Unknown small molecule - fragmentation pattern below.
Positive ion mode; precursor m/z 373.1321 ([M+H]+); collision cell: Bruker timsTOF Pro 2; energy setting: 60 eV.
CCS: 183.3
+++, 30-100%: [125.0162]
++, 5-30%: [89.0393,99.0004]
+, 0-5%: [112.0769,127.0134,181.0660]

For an [M+H]+ ion, the uncharged species has mass 373.1321 - 1.0073 = 372.1248 Da.
Elemental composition C20H21ClN2O3 (+2.0 ppm, RDBE 11), picked from 112 formulas within 10 ppm.
Top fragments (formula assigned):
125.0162 C7H6Cl+, loss of C13H16N2O3; chlorobenzyl
89.0393 C7H5+, loss of C13H17ClN2O3
The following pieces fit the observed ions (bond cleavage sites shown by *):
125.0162 *Cc1ccccc1Cl
89.0393 *Cc1ccccc1*
On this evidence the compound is 1-{2-[(2-chlorophenyl)methoxy]benzoyl}piperidine-4-carboxamide (C20H21ClN2O3), SMILES NC(=O)C1CCN(C(=O)c2ccccc2OCc2ccccc2Cl)CC1.
